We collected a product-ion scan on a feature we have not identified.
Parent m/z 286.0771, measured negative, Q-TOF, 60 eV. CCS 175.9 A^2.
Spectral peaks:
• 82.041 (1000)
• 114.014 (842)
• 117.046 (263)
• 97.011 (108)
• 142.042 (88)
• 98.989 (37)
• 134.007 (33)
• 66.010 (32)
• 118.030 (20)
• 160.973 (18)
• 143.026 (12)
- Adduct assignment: [M-H]-
- Best-fit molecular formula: C13H13N5OS
- Predicted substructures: amide, nitrile, thioether, benzene ring
- In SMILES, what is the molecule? Cn1cnnc1SC(C)C(=O)Nc1ccc(C#N)cc1
